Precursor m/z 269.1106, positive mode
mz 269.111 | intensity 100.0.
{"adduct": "[M+H]+", "neutral_mass": "268.1034", "formula": "C16H16N2S", "precursor_ion": "C16H17N2S+", "instrument": "Orbitrap ID-X", "collision_energy": "NCE 20"}
